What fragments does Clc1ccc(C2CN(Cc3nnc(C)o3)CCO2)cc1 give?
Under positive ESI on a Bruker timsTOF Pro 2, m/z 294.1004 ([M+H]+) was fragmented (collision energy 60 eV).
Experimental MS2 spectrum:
164.0266 27 C9H7ClN+
144.0807 28 C10H10N+
130.0654 100 C9H8N+
125.0153 57 C7H6Cl+
115.0546 18 C9H7+
103.0544 41 C8H7+
77.0386 17 C6H5+
CCS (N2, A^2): 170.7
